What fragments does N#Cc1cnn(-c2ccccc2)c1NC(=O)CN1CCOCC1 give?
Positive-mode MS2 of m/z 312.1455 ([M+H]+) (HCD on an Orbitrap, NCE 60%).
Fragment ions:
abundant, above 30% of base peak: 100.0753. less abundant, 5-30%: 72.0804, 70.0648, 56.0492.
